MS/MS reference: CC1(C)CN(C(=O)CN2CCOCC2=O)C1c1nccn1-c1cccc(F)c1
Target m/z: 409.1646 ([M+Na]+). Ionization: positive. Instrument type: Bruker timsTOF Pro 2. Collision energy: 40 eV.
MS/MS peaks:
> 30 %: 193.0582, 409.1647, 268.1208, 353.1023, 164.0323 | 5–30 %: 268.1285, 239.0959, 354.1009
CCS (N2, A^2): 193.1
